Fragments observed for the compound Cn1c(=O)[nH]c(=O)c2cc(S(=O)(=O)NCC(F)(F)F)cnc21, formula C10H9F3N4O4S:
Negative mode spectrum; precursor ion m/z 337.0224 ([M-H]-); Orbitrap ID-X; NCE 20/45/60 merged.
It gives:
- 337.022=100 "C10H8F3N4O4S-"
- 68.995=38 "CF3-"
- 294.016=36
- 194.056=21
- 133.040=9
- 197.002=9
- 121.040=8
- 41.998=5 "CNO-"
- 64.970=5 "HO2S-"
- 176.046=3 "C8H6N3O2-"
- 240.008=2 "C8H6N3O4S-"
- 175.038=2
